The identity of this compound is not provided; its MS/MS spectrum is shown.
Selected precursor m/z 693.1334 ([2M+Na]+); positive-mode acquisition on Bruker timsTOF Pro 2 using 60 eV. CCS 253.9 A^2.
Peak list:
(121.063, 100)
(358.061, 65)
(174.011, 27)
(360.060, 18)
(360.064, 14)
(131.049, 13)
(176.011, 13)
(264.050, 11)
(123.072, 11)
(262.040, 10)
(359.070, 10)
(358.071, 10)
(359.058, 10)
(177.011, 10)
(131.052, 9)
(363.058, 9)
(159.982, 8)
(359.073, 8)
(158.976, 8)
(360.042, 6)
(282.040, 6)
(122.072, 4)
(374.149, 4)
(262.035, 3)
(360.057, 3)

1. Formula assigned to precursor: C34H30Cl2F2N2NaO6+
2. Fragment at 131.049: C9H7O+
3. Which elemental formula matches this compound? C17H15ClFNO3
4. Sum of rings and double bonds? 10
5. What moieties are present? ester; amide; methoxy; benzene ring; aryl fluoride; aryl chloride
6. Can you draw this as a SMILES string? COC(=O)CC(NC(=O)c1cc(Cl)ccc1F)c1ccccc1
